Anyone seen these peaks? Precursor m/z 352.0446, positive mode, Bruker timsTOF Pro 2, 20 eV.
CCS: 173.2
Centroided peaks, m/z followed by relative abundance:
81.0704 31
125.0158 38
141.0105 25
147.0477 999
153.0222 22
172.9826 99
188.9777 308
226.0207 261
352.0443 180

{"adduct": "[M+H]+", "formula": "C13H18ClNO4S2", "smiles": "Cc1ccc(S(=O)(=O)NCC2CCCS(=O)(=O)C2)c(Cl)c1"}
